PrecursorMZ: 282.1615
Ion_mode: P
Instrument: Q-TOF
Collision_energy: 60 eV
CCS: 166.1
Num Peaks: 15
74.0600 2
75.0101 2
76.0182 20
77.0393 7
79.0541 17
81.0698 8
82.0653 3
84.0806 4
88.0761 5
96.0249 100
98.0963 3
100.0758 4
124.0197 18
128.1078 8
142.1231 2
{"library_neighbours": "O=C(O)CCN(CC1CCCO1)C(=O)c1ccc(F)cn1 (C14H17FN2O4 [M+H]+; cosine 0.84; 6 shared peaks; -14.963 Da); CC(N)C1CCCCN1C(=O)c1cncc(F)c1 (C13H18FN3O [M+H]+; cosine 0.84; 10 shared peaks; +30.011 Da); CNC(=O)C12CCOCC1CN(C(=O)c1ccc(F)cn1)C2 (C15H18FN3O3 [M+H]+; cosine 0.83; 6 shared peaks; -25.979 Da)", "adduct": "[M+H]+", "neutral_mass": "281.1540", "candidate_formulas": "C14H20FN3O2 (+1.0 ppm), C16H24ClNO (-1.5 ppm), C11H21F2N3O3 (-3.1 ppm), C14H23N3OS (-7.0 ppm); 13 CHNOPSFCl formulas within 10 ppm", "formula": "C14H20FN3O2", "groups": "amide; alcohol; tertiary amine; pyridine; piperidine; aryl fluoride", "smiles": "O=C(NCC1CCCCN1CCO)c1cncc(F)c1"}
